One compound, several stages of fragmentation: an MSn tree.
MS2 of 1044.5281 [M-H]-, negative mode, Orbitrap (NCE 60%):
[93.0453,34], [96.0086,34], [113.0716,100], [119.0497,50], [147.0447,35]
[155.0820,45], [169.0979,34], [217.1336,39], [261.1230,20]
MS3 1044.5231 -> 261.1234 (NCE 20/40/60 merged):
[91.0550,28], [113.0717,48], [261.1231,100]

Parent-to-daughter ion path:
C50H70N13O12- -(C36H53N11O9)-> C14H17N2O3-
1. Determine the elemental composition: C50H71N13O12
2. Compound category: Amino acids, peptides, and analogues
3. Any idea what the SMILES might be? CCC(C)C(NC(=O)C(Cc1ccc(O)cc1)NC(=O)C(NC(=O)C(CCCN=C(N)N)NC(=O)C(N)CC(=O)O)C(C)C)C(=O)NC(Cc1cnc[nH]1)C(=O)N1CCCC1C(=O)NC(Cc1ccccc1)C(=O)O
4. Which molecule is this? Angiotensin ii
